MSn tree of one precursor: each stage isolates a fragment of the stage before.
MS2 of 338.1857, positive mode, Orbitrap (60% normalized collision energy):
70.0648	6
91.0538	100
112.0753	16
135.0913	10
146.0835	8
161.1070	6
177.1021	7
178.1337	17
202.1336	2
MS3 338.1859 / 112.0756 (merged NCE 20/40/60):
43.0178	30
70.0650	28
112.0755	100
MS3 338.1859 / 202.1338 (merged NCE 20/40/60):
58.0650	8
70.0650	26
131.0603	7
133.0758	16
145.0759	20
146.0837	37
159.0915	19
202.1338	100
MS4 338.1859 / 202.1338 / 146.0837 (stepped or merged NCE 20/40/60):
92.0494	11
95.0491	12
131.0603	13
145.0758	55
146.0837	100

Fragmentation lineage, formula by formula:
C20H24N3O2+, minus C14H14N2O gives C6H10NO+
C20H24N3O2+, minus C8H8O2 gives C12H16N3+, minus C3H6N gives C9H10N2+
- So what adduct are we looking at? [M+H]+
- Based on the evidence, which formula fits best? C20H23N3O2
- Inferred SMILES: CC(=O)N1CCN(c2ccccc2NC(=O)Cc2ccccc2)CC1
